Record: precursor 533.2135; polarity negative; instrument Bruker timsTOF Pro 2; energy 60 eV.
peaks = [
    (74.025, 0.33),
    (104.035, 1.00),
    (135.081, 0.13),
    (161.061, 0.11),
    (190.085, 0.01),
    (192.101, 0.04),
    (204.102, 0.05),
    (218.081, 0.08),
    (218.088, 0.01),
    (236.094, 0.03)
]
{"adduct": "[2M-H]-", "formula": "C13H17NO5", "fragments": "218.081 C12H12NO3-, 204.102 C12H14NO2-, 192.101 C11H14NO2-, 161.061 C10H9O2-, 135.081 C9H11O-, 104.035 C3H6NO3-, 74.025 C2H4NO2-", "diagnostic_ions": "74.025 = glycinate", "rdbe": "6", "smiles": "COc1cc(CC(=O)NC(CO)C(=O)O)ccc1C"}
